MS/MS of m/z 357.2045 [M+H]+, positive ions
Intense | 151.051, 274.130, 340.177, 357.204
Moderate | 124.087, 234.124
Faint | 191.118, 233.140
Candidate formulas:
C12H30Cl2N8 (+0.5 ppm), C13H27F3N6S (+0.6 ppm), C18H24N6O2 (+3.2 ppm), C12H29FN6O3S (-9.4 ppm); 48 CHNOPSFCl formulas within 10 ppm
Anyone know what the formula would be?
C18H24N6O2
Proposed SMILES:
Cn1cc(C(N)=O)cc1C(=O)N1CCCCC1c1nnc2n1CCCC2
Compound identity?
1-methyl-5-(2-{5H,6H,7H,8H-[1,2,4]triazolo[4,3-a]pyridin-3-yl}piperidine-1-carbonyl)-1H-pyrrole-3-carboxamide
Instrument:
Bruker timsTOF Pro 2
CE:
20 eV
